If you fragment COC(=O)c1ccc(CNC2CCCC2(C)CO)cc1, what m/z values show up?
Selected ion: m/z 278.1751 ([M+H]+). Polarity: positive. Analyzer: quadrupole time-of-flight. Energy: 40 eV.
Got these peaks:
121.065   100
149.060   99
95.086   24
91.055   7
67.055   6
118.042   5
77.039   5
93.070   5
90.047   2
Ion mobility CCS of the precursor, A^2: 172.6
